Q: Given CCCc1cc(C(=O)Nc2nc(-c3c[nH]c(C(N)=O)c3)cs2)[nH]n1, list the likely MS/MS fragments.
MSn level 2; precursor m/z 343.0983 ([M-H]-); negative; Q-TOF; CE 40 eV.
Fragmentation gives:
109.0779 22 C6H9N2-
135.0022 5
137.0182 8
148.0507 6
157.0274 8
162.0135 3 C7H4N3S-
162.9981 32
164.0292 8 C7H6N3S-
177.0784 30
180.0246 23
190.0084 100 C8H4N3OS-
207.0348 13 C8H7N4OS-
300.0932 3 C14H14N5OS-
326.0733 11 C15H12N5O2S-
